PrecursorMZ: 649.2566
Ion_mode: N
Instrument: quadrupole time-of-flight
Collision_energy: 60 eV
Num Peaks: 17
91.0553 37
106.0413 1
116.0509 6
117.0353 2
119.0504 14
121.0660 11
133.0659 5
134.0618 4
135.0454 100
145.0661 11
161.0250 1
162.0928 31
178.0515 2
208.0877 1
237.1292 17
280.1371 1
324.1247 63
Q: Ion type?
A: [2M-H]-
Q: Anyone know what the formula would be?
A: C19H19NO4
Q: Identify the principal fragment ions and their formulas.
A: 324.1247 C19H18NO4-, 162.0928 C10H12NO-, 145.0661 C10H9O-, 135.0454 C8H7O2-, 121.0660 C8H9O-, 119.0504 C8H7O-, 116.0509 C8H6N-, 91.0553 C7H7-
Q: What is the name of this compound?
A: 3-({[1-(2,3-dihydro-1-benzofuran-3-yl)ethyl]carbamoyl}methyl)benzoic acid
Q: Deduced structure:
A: CC(NC(=O)Cc1cccc(C(=O)O)c1)C1COc2ccccc21
